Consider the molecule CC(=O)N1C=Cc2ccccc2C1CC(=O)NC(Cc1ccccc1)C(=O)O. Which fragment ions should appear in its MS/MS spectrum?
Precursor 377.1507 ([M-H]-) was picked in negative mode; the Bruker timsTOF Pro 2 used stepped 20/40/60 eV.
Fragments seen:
Tall [> 30 %]: [164.0713 377.1500]
Medium [5–30 %]: [118.0666 147.0454]
Short [≤ 5 %]: [103.0552 162.0924 206.0814 264.1388 274.1237 291.1503 317.1304 333.1615 335.1407]
CCS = 192.2
